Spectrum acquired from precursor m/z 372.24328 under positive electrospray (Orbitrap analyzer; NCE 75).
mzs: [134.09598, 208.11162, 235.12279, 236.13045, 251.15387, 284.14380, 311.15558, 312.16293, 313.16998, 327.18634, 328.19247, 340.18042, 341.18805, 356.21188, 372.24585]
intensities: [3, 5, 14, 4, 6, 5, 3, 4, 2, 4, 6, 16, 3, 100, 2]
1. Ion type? [M]+
2. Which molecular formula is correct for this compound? C25H30N3+
3. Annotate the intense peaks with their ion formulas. 356.21188 C24H26N3+, 328.19247 C23H24N2+, 235.12279 C16H15N2+
4. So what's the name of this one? Gentian violet cation
5. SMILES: CN(C)c1ccc(C(=C2C=CC(=[N+](C)C)C=C2)c2ccc(N(C)C)cc2)cc1
